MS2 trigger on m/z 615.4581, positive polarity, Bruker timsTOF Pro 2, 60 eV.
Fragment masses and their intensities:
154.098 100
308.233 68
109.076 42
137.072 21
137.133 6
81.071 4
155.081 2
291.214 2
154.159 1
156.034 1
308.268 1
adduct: [2M+H]+
formula: C17H29N3O2
groups: amide, alcohol, pyrazole
smiles: Cc1n[nH]c(C)c1CC(=O)NC1(CO)CC(C)CC(C)(C)C1
name: 2-(3,5-dimethyl-1H-pyrazol-4-yl)-N-[1-(hydroxymethyl)-3,3,5-trimethylcyclohexyl]acetamide
